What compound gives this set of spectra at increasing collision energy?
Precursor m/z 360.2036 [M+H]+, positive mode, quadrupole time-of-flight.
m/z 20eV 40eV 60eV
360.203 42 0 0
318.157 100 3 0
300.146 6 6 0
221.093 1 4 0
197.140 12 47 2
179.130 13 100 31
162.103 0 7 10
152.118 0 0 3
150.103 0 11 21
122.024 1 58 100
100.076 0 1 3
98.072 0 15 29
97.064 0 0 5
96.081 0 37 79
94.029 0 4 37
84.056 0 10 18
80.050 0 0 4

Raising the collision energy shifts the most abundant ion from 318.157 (C15H20N5O3+) to 122.024 (C6H4NO2+).
1. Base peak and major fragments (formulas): 318.157 C15H20N5O3+, 197.140 C9H17N4O+, 179.130 C9H15N4+, 150.103 C8H12N3+, 122.024 C6H4NO2+, 98.072 C4H8N3+, 96.081 C6H10N+, 94.029 C5H4NO+
2. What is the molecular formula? C18H25N5O3
3. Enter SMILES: CC(C)Oc1ncccc1C(=O)N1CCCC(O)(Cc2nncn2C)C1
